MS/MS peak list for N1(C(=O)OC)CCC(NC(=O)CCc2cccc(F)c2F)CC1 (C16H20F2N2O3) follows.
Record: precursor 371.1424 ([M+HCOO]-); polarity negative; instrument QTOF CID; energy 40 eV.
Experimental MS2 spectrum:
>30%: 128.0714 | 5-30%: 305.1325	164.0502	121.0446 | <5%: 304.1563	162.0375	137.0406	113.0219
CCS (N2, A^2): 188.5
